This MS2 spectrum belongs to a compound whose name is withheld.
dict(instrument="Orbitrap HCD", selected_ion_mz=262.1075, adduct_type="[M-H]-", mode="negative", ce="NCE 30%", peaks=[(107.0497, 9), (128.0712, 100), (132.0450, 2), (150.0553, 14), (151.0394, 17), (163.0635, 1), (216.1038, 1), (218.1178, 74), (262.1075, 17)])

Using [M-H]-, the arithmetic 262.1075 + 1.0073 gives 263.1148 Da for M.
5 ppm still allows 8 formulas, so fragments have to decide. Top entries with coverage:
C8H18N5O3P +0.2 ppm, 65%
C9H18ClN5O2 -0.5 ppm, 51%
C7H14FN7O3 +2.1 ppm, 65%
C12H19F2NOS -2.9 ppm, 12%
C14H17NO4 -3.7 ppm, 99%
The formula C14H17NO4 best accounts for the observed fragments, at -3.7 ppm and RDBE 7.
Product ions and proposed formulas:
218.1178 C13H16NO2-, loss of carbon dioxide (CO2)
150.0553 C8H8NO2-, loss of C6H8O2
128.0712 C6H10NO2-, loss of C8H6O2
107.0497 C7H7O-, loss of C7H9NO3
Final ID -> Cc1ccc(O)c(C(=O)N2CCC(C(=O)O)CC2)c1 | C14H17NO4
